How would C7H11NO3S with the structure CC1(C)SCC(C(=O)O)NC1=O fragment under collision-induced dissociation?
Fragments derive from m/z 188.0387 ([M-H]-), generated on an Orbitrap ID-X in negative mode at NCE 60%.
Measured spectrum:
[
40.0191 = 12 <C2H2N->,
41.9984 = 96 <CNO->,
42.0348 = 5 <C2H4N->,
56.9803 = 20 <C2HS->,
58.9960 = 100 <C2H3S->,
73.0117 = 90 <C3H5S->,
75.0274 = 29 <C3H7S->,
83.0503 = 13 <C5H7O->,
86.9911 = 29 <C3H3OS->,
101.0069 = 7 <C4H5OS->,
110.0613 = 13 <C6H8NO->,
129.0257 = 23 <C5H7NOS->
]
